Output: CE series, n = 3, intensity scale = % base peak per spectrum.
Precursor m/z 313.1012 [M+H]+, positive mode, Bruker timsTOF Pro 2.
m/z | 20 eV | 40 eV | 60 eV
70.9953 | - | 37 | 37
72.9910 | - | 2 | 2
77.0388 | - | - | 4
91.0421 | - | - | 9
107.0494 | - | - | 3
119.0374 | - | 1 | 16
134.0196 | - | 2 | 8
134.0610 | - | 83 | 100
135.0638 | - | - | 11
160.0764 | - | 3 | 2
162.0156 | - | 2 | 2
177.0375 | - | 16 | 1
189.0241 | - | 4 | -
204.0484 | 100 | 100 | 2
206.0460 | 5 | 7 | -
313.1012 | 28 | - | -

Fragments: 204.0484 C11H10NOS+
Formula: C17H16N2O2S
Smiles: COc1ccc(-c2nc(COc3ccc(C)cn3)cs2)cc1
